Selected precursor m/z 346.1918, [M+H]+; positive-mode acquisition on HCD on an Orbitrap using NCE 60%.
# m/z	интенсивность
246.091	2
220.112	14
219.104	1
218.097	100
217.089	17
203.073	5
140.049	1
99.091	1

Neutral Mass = 345.1841
Candidate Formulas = C11H28FN5O4S (-0.2 ppm), C16H28ClF4N (-0.3 ppm), C22H23N3O (+1.2 ppm), C14H24F5N3O (+1.7 ppm); 21 CHNOPSFCl formulas within 5 ppm
Formula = C22H23N3O
Smiles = Cc1cccc(-c2cc(C(=O)N3CCN(C)CC3)c3ccccc3n2)c1
